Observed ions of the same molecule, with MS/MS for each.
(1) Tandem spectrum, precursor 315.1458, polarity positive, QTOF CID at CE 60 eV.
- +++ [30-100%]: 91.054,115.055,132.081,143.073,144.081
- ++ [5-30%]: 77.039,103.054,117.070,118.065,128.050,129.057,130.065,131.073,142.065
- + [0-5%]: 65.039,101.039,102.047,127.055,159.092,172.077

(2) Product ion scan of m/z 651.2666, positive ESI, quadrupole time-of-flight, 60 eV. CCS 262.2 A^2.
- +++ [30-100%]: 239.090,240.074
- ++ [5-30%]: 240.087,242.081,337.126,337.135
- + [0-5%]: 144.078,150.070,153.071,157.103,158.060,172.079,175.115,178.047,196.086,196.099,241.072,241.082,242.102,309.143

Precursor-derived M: 314.1385 from 315.1458 as [M+H]+; 314.1387 from 651.2666 as [2M+Na]+.
formula: C16H18N4O3
fragments: from the [M+H]+ precursor, 91.054 C7H7+; 77.039 C6H5+; 65.039 C5H5+
smiles: Cc1ccc(-n2nnc(C(=O)NC(C(=O)O)C3CC3)c2C)cc1
